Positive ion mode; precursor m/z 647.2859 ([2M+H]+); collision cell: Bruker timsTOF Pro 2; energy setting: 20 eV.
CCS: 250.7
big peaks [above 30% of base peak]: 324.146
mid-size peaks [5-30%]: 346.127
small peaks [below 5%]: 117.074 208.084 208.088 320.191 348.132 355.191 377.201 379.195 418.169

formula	C17H17N5O2
fragments	324.146 C17H18N5O2+
groups	amide; alcohol; benzene ring; pyrimidine
smiles	O=C(NC1CC1c1ccccc1)c1nc2ncc(CCO)cn2n1
